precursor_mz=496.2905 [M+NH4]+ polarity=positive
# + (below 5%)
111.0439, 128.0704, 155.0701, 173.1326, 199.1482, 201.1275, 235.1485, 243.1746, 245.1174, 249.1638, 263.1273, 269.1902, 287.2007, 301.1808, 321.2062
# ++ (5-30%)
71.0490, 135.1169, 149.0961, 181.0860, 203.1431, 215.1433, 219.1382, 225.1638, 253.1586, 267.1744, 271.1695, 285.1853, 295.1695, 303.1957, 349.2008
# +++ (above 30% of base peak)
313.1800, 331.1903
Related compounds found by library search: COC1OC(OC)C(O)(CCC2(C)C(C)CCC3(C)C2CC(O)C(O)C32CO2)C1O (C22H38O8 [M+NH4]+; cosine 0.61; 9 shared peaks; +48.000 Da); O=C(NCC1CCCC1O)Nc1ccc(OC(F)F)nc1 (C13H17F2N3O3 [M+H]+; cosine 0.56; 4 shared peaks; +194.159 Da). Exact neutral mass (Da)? 478.2567. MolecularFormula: C26H38O8. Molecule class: Organoheterocyclic compounds / Naphthopyrans. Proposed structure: CC(C)C(=O)OC1C(OC(C)=O)C2(C)C(CCCC23CO3)C2(C)CCC3(COC(=O)C3)OC12C. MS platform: Orbitrap ID-X. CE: NCE 30.
